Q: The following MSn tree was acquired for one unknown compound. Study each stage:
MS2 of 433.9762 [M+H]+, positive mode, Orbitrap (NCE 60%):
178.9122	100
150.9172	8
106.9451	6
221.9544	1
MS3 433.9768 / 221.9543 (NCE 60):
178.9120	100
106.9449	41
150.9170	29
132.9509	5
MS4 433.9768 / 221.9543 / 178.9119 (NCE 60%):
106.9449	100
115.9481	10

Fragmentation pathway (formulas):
C16H12Cl2F2N3OS2+, minus C9H6F2N2S gives C7H6Cl2NOS+, minus C2H5N gives C5HCl2OS+
{"formula": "C16H11Cl2F2N3OS2", "smiles": "O=C(c1cc(Cl)sc1Cl)N1CCN(c2nc3c(F)cc(F)cc3s2)CC1"}
